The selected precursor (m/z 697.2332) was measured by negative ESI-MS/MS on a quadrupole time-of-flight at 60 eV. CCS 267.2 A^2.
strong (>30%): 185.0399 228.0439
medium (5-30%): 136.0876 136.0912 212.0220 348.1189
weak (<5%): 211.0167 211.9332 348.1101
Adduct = [2M-H]-
Formula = C15H19N5O3S
Fragments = 136.0876 C7H10N3-
Smiles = NS(=O)(=O)c1cccc(CNC(=O)NC2CCCc3cn[nH]c32)c1
Name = 1-[(3-sulfamoylphenyl)methyl]-3-(4,5,6,7-tetrahydro-1H-indazol-7-yl)urea
